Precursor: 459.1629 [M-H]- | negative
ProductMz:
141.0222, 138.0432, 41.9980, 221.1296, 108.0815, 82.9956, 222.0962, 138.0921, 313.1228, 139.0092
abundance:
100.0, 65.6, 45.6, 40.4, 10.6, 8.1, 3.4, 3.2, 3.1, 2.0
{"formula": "C23H29ClN4O2S", "fragments": "221.1296 C12H17N2O2-, 141.0222 C6H6ClN2-, 108.0815 C7H10N-, 82.9956 C4H3S-, 41.9980 CNO-", "smiles": "Cc1ncc(Cl)cc1NCc1ccc(C(=O)NC(CC2CCCC2)C(=O)NC2CC2)s1", "instrument": "Orbitrap ID-X", "collision_energy": "60% (normalized)"}
